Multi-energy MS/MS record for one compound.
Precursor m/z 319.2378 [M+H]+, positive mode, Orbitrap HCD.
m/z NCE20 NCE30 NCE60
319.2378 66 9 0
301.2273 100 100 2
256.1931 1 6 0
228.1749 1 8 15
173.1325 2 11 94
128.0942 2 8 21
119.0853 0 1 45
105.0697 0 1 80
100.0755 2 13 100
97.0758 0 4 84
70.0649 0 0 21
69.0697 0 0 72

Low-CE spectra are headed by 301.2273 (C19H29N2O+); high-CE spectra are headed by 100.0755 (C5H10NO+).
formula	C19H30N2O2
smiles	OCCN1CCN(CC(O)c2ccc(C3CCCC3)cc2)CC1
name	1-(4-cyclopentylphenyl)-2-[4-(2-hydroxyethyl)-1-piperazinyl]ethanol
